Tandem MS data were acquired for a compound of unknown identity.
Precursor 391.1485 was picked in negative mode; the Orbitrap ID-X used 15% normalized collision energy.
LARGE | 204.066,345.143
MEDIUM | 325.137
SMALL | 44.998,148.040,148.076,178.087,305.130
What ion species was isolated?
[M+HCOO]-
Elemental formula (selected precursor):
C17H22F3N2O5-
The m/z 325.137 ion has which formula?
C16H19F2N2O3-
Which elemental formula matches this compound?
C16H21F3N2O3
Unsaturation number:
6
Substructure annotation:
alcohol, urea, benzene ring, trifluoromethyl
Tentative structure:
N(C(=O)NC(C(C)C)C(F)(F)F)C1c2ccccc2OCC1CO
